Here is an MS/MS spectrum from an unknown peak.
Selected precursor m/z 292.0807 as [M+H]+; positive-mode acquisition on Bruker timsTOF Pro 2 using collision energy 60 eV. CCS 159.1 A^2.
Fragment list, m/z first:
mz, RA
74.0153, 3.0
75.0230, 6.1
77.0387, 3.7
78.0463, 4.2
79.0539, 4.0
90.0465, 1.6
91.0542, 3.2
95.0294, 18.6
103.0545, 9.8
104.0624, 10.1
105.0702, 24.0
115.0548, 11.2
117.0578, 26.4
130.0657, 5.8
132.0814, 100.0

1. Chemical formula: C15H14FNO2S
2. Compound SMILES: O=S(=O)(c1cccc(F)c1)N1CCc2ccccc2C1
